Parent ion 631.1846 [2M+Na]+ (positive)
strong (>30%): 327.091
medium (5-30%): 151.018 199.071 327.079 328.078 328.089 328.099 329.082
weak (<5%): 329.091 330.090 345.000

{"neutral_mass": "304.0979", "formula": "C16H17ClN2O2", "smiles": "COc1ccc(CCCC(=O)Nc2ncccc2Cl)cc1", "instrument": "Bruker timsTOF Pro 2", "collision_energy": "60 eV", "ccs": "235.6"}
